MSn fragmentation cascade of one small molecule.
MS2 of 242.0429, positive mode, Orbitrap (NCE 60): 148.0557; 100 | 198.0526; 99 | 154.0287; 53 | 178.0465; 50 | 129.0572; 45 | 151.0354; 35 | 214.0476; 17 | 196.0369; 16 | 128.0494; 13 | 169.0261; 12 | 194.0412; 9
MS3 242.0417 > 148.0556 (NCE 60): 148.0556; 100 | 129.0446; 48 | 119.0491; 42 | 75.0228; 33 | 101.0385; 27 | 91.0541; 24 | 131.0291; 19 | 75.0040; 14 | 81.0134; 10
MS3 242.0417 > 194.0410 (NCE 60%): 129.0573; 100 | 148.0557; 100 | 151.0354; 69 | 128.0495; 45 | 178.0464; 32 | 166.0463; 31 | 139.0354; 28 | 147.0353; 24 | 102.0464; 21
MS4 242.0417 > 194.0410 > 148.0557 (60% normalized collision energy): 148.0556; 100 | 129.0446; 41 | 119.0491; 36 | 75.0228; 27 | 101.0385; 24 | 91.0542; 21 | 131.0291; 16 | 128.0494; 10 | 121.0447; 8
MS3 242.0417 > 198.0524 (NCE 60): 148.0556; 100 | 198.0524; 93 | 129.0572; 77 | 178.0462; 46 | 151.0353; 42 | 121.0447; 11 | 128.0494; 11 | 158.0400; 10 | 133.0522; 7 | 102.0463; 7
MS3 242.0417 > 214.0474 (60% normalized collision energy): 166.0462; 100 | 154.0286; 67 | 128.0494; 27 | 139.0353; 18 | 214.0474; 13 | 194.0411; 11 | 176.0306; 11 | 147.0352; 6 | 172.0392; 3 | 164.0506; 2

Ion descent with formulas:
C11H7F3NO2+ -(CHFO)-> C10H6F2NO+
C11H7F3NO2+ -(CO2)-> C10H7F3N+
C11H7F3NO2+ -(CO)-> C10H7F3NO+
1. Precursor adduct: [M+H]+
2. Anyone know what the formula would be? C11H6F3NO2
3. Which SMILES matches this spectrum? O=C(O)c1cnc2ccccc2c1C(F)(F)F
